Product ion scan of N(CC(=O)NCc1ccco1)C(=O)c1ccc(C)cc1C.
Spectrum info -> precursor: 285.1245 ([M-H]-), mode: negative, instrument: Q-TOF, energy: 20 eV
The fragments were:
s [over 30%] at m/z 96.046 [C5H6NO-]	285.125 [C16H17N2O3-].
m [5 to 30%] at m/z 162.092 [C10H12NO-]	188.072 [C11H10NO2-]	205.099 [C11H13N2O2-].
w [up to 5%] at m/z 78.036 [C5H4N-]	136.040 [C7H6NO2-].
CCS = 173.5
